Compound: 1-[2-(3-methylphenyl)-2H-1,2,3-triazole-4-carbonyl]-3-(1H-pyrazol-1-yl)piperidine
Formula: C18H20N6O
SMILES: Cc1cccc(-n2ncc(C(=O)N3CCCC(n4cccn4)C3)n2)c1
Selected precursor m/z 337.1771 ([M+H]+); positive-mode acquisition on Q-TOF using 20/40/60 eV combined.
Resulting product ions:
masses: [77.0391,91.0549,103.0547,104.0511,130.0657,131.0612,186.0677,215.0936,269.1411,337.1777]
heights: [3,3,7,2,4,10,100,3,44,30]
